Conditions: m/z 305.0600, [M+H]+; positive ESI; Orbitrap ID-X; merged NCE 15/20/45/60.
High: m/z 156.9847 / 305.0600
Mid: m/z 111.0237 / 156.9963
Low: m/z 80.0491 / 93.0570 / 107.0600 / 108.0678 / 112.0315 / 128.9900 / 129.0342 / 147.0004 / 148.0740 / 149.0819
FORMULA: C14H10ClFN4O
SMILES: Cc1ccn2c(NC(=O)c3cc(F)ccc3Cl)nnc2c1
